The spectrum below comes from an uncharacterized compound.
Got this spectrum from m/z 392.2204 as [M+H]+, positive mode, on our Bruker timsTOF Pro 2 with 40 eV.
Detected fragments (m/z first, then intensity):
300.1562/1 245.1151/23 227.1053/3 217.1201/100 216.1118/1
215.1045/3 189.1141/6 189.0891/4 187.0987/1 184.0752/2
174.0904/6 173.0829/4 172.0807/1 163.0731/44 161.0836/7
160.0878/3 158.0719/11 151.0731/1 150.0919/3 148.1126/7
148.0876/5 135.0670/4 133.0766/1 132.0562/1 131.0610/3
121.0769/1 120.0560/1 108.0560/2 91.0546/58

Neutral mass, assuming [M+H]+: 392.2204 - 1.0073 = 391.2131 Da.
Formula: C21H25N7O, +2.7 ppm, RDBE 13 (one of 56 candidates at 10 ppm).
Fragment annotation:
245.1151 C11H13N6O+, loss of C10H13N
217.1201 C10H13N6+, loss of C11H13NO
189.0891 C8H9N6+, loss of C13H17NO
174.0904 C11H12NO+, loss of C10H14N6
163.0731 C6H7N6+, loss of C15H19NO
148.1126 C10H14N+, loss of C11H12N6O
91.0546 C7H7+, loss of C14H19N7O; benzyl/tropylium
This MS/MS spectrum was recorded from Cn1nnc2c(N3CCC(C(=O)N(Cc4ccccc4)C4CC4)CC3)ncnc21, which has the formula C21H25N7O.
